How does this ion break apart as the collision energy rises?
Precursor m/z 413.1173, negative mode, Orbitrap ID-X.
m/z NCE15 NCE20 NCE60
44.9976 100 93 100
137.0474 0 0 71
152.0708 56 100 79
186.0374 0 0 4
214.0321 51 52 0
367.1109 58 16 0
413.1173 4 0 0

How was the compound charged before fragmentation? [M+HCOO]-. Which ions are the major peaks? 367.1109 C20H19N2O3S-. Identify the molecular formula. C20H20N2O3S. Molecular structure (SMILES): c1ccc(-c2ccsc2)c(CNC(=O)Nc2cc(OC)cc(OC)c2)c1.
